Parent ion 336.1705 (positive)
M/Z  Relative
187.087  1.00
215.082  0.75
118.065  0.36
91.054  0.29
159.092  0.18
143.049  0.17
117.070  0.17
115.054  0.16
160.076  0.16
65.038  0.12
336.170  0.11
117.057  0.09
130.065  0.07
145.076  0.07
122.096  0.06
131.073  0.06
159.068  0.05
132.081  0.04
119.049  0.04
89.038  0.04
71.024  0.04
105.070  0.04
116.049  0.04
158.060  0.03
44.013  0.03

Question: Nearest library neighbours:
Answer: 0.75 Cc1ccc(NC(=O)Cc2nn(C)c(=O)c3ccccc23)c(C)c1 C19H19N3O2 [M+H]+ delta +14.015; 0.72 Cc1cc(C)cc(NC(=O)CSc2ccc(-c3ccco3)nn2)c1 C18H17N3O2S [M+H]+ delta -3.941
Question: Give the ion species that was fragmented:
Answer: [M+H]+
Question: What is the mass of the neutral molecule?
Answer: 335.1634
Question: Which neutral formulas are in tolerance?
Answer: C20H21N3O2 (-0.5 ppm), C11H23FN7O2P (-0.8 ppm), C12H23ClFN7O (-1.3 ppm), C8H24F2N7O3P (-4.2 ppm); 19 CHNOPSFCl formulas within 5 ppm
Question: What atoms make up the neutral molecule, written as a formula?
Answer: C20H21N3O2
Question: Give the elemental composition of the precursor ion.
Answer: C20H22N3O2+
Question: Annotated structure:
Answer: Cc1ccc(-c2cc(=O)n(CC(=O)Nc3ccc(C)c(C)c3)[nH]2)cc1
Question: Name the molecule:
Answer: N-(3,4-DIMETHYLPHENYL)-2-[3-(4-METHYLPHENYL)-5-OXO-2,5-DIHYDRO-1H-PYRAZOL-1-YL]ACETAMIDE
Question: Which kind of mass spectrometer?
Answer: Orbitrap ID-X, MSn scans merged into one pseudo-MS2
Question: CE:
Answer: merged NCE 20/30/40/60
